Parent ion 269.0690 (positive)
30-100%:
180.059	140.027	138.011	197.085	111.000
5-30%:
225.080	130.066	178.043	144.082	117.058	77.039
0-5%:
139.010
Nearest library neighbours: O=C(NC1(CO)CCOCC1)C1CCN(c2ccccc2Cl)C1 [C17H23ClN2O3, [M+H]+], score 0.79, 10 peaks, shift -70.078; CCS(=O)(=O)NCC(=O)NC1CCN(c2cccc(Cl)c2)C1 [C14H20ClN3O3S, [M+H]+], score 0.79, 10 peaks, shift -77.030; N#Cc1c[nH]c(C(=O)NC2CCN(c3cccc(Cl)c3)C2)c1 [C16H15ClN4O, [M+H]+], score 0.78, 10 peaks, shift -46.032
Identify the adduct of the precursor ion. [M+H]+
Molecular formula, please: C12H13ClN2O3
Functional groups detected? carboxylic acid; amide; aniline nitrogen; benzene ring; pyrrolidine; aryl chloride
Predicted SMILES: O=C(O)C(=O)NC1CCN(c2ccccc2Cl)C1
Known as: {[1-(2-chlorophenyl)pyrrolidin-3-yl]carbamoyl}formic acid
Which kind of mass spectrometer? Bruker timsTOF Pro 2
Energy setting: stepped 20/40/60 eV
Collision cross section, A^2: 155.6
